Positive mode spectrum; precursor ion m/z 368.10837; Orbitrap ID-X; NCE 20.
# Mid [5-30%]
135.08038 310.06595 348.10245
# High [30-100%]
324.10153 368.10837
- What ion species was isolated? [M+H]+
- What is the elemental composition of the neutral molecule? C17H14BF4NO3
- Top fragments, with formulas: 348.10245 C17H14BF3NO3+; 310.06595 C14H9BF4NO2+; 135.08038 C9H11O+
- Which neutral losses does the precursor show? FH (hydrogen fluoride) to 348.10245
- Molecular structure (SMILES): CC1(C)OB(O)c2cc(NC(=O)c3ccc(F)cc3C(F)(F)F)ccc21
- What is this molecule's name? Acoziborole
